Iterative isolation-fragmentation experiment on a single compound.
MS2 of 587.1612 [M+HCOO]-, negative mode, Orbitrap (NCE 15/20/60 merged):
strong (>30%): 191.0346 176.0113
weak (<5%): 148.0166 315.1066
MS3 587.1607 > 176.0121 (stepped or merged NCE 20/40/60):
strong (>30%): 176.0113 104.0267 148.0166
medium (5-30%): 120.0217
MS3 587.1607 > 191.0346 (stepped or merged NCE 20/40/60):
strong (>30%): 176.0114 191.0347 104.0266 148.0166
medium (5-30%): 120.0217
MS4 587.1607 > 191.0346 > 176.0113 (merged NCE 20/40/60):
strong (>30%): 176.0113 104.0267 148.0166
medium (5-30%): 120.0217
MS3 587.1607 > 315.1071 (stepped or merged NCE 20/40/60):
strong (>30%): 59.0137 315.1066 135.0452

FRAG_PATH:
C25H31O16- -(C16H27O12)-> C9H4O4-
C25H31O16- -(C15H24O12)-> C10H7O4- -(CH3)-> C9H4O4-
C25H31O16- -(C11H12O8)-> C14H19O8-
formula: C24H30O14
class: Phenylpropanoids and polyketides > Coumarins and derivatives > Coumarin glycosides
smiles: COc1cc2ccc(=O)oc2cc1OC1OC(COC2OC(C)C(O)C(O)C2O)C(O)C(OC(C)=O)C1O
